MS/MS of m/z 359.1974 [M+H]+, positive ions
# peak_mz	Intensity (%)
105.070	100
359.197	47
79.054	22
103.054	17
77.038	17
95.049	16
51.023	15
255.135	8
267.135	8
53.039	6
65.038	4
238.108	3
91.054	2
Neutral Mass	358.1906
Formula	C21H22N6
Fragments	105.070 C8H9+, 103.054 C8H7+, 79.054 C6H7+
Diagnostic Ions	91.054 = benzyl/tropylium; 77.038 = phenyl
Smiles	N(Cc1ccc(C)cc1)c1nc(Nc2ccc(C)cc2)c2cnn(C)c2n1
Name	1-methyl-N~6~-(4-methylbenzyl)-N~4~-(4-methylphenyl)-1H-pyrazolo(3,4-d)pyrimidine-4,6-diamine
Instrument	Orbitrap ID-X, MSn scans merged into one pseudo-MS2
Collision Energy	merged NCE 20/30/40/60
